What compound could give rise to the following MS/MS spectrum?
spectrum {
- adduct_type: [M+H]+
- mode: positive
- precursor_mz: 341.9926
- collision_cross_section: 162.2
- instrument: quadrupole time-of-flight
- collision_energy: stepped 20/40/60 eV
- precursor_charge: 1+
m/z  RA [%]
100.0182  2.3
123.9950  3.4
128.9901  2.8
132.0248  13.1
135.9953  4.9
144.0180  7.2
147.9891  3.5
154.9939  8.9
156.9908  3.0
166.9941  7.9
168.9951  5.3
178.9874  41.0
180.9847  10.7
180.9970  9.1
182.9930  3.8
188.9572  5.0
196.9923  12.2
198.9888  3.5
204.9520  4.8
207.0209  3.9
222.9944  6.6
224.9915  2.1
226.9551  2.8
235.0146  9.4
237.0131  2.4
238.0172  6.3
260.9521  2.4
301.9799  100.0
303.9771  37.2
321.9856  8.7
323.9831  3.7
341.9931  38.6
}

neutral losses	FH (hydrogen fluoride) to 321.9856
formula	C10H7ClF3N3O3S
smiles	c1cc(S(=O)(=O)Nc2noc(C)n2)c(C(F)(F)F)cc1Cl
